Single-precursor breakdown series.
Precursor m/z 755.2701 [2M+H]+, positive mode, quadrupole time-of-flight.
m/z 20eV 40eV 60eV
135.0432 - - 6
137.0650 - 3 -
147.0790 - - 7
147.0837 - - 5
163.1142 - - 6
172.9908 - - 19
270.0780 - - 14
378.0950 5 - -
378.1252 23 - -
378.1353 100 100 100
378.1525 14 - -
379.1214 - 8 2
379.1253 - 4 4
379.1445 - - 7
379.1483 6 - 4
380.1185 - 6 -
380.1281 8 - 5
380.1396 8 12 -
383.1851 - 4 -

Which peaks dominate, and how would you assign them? 270.0780 C12H16NO4S+, 172.9908 C6H5O4S+. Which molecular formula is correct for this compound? C19H23NO5S. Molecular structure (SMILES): COc1ccc(CC2CCN(C(=O)c3ccc(S(C)(=O)=O)o3)CC2)cc1.
